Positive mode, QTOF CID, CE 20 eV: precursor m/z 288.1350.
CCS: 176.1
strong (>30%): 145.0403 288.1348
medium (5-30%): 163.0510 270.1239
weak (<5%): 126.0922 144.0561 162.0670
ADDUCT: [M+H]+
FORMULA: C15H17N3O3
FRAGMENTS: 270.1239 C15H16N3O2+; 162.0670 C8H8N3O+; 145.0403 C8H5N2O+; 144.0561 C8H6N3+; 126.0922 C7H12NO+
SMILES: O=C(NC1CCC(C(=O)O)CC1)c1cc2cccnc2[nH]1
